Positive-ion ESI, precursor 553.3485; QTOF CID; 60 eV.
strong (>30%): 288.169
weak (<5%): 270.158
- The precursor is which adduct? [2M+Na]+
- Mass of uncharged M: 265.1790
- So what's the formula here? C14H23N3O2
- Fragment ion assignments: 288.169 C14H23N3NaO2+, 270.158 C14H21N3NaO+
